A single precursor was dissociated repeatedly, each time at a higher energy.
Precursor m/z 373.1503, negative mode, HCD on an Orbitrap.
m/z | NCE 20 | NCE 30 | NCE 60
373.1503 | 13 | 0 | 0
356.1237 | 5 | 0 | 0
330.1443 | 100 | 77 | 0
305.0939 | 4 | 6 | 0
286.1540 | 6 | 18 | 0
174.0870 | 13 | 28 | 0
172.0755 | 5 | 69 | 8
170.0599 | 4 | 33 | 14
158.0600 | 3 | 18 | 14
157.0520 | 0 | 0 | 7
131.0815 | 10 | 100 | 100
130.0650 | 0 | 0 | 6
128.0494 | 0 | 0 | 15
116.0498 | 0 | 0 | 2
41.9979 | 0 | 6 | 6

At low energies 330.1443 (C17H20N3O4-) dominates the spectrum; 131.0815 (C5H11N2O2-) does so at high energies.
Q: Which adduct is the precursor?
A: [M-H]-
Q: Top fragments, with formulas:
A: 330.1443 C17H20N3O4-; 286.1540 C16H20N3O2-; 174.0870 C6H12N3O3-; 131.0815 C5H11N2O2-; 128.0494 C9H6N-
Q: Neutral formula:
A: C18H22N4O5
Q: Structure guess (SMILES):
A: CC(=O)c1cn(CC(=O)NC(CCCNC(N)=O)C(=O)O)c2ccccc12
